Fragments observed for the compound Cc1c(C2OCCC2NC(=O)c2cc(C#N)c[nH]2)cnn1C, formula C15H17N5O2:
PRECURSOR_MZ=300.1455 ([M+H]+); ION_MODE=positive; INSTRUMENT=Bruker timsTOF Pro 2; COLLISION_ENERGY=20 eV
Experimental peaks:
86.0604 Th, 28 C4H8NO+
93.0453 Th, 4 C5H5N2+
97.0768 Th, 40 C5H9N2+
164.1187 Th, 8 C9H14N3+
165.1031 Th, 8 C9H13N2O+
182.1296 Th, 100 C9H16N3O+
204.0773 Th, 49 C10H10N3O2+
300.1458 Th, 21 C15H18N5O2+
